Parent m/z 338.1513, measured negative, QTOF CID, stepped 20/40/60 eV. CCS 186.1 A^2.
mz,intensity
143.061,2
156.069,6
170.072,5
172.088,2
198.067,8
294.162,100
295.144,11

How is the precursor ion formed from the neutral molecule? [M-H]-. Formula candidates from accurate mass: C11H23ClFN7O2 (0.0 ppm), C19H21N3O3 (+0.8 ppm), C17H23F2N3S (+1.5 ppm), C14H24F3N3OS (-1.9 ppm), C13H22N7O2P (+3.9 ppm); 45 CHNOPSFCl formulas within 10 ppm. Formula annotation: C19H21N3O3. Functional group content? carboxylic acid; amide; benzene ring; pyrazole. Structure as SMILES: O=C(CC1=CCCCC1)NCc1cccc(-n2ccc(C(=O)O)n2)c1.
